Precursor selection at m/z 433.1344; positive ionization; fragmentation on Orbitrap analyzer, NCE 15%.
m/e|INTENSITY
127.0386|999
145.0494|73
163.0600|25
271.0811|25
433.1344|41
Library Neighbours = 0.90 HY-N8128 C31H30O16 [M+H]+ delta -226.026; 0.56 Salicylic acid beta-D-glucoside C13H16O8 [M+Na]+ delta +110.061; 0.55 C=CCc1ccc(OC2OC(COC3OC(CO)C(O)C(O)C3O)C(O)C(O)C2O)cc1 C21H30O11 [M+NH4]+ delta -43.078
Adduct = [M+H]+
Candidate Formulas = C18H24O12 (+0.8 ppm), C19H19F2N6O2P (-0.9 ppm), C15H25FO13 (-1.8 ppm); 127 CHNOPSFCl formulas within 5 ppm
Formula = C18H24O12
Fragments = 145.0494 C6H9O4+, 127.0386 C6H7O3+
Name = Licoagroside B
Smiles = Cc1occc(=O)c1OC1OC(COC(=O)CC(C)(O)CC(=O)O)C(O)C(O)C1O
Main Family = Fabaceae
